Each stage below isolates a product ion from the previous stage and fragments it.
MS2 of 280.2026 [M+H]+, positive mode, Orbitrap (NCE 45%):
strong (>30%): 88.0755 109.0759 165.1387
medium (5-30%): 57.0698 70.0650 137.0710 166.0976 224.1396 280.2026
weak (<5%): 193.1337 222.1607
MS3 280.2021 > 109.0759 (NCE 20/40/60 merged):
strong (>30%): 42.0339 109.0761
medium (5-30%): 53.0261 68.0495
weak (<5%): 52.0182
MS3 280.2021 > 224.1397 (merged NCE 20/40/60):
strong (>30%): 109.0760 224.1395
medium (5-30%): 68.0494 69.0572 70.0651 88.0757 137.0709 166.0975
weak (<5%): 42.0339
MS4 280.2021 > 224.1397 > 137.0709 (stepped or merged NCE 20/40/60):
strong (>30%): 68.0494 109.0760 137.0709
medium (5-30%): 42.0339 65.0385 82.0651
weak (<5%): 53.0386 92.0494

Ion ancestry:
C15H26N3O2+ -(C9H17NO2)-> C6H9N2+
C15H26N3O2+ -(C4H8)-> C11H18N3O2+ -(C4H9NO)-> C7H9N2O+
- What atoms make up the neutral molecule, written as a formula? C15H25N3O2
- Compound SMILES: Cc1nn(CC(C)C)c(C)c1CC(=O)N1CC(C)(O)C1
